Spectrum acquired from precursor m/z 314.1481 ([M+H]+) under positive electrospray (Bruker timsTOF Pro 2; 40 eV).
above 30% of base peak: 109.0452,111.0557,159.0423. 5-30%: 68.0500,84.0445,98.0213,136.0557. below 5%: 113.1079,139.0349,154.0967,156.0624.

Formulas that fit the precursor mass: C10H16FN9O2 (-0.9 ppm), C15H18F3N3O (+2.0 ppm), C18H17F2N3 (+5.7 ppm), C9H21ClFN7O2 (-6.7 ppm); 34 CHNOPSFCl formulas within 10 ppm
Neutral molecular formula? C15H18F3N3O
Formula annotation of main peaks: 159.0423 C8H6F3+; 111.0557 C5H7N2O+; 68.0500 C4H6N+
Which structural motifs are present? nitrile; urea; benzene ring; trifluoromethyl
Annotation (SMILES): CCN(CC(C)C#N)C(=O)NC(c1ccccc1)C(F)(F)F
